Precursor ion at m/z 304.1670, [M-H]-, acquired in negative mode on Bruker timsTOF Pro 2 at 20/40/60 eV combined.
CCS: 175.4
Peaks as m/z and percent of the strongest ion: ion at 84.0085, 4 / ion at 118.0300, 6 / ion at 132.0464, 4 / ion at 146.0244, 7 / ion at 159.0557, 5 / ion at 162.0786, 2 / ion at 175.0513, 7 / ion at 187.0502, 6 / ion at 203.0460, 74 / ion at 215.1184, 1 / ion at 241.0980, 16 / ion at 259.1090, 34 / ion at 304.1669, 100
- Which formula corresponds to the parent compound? C16H23N3O3
- Annotated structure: CN(C)C(=O)Nc1cccc(C(=O)N2CC(O)C(C)(C)C2)c1
